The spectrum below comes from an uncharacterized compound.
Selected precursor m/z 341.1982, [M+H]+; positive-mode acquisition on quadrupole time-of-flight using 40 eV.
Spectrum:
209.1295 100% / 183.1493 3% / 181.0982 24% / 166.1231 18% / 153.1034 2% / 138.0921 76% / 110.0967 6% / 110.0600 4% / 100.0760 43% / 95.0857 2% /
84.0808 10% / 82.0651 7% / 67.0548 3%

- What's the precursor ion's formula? C19H25N4O2+
- Which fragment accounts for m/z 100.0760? C5H10NO+
- Neutral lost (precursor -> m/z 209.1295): C8H8N2
- Which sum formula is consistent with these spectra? C19H24N4O2
- How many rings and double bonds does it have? 10
- Structure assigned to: N-[(3-cyanophenyl)methyl]-2-oxo-[1,4'-bipiperidine]-1'-carboxamide
- Please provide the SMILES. N#Cc1cccc(CNC(=O)N2CCC(N3CCCCC3=O)CC2)c1
